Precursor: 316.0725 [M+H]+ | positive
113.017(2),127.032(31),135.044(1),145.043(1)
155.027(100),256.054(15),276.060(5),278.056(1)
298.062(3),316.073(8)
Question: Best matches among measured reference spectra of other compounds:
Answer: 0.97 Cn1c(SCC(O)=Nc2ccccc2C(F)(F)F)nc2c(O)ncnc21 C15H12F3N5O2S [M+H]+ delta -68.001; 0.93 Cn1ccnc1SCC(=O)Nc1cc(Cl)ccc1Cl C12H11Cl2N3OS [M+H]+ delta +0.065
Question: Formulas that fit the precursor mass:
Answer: C13H12F3N3OS (-0.3 ppm), C8H15F5NO4P (-2.1 ppm), C9H19FN3O2PS2 (+3.8 ppm); 32 CHNOPSFCl formulas within 5 ppm
Question: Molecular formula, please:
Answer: C13H12F3N3OS
Question: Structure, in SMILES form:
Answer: Cn1ccnc1SCC(=O)Nc1ccccc1C(F)(F)F
Question: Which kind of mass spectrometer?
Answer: Orbitrap ID-X
Question: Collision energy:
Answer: NCE 30%
